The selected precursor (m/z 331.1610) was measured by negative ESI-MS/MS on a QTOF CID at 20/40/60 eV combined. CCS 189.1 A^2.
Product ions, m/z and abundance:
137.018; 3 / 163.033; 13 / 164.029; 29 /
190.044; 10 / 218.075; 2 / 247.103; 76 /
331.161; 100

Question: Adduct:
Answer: [M-H]-
Question: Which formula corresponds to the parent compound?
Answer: C17H24N4OS
Question: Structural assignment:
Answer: Cc1csc2ncnc(NC3CCN(C(=O)CC(C)C)CC3)c12
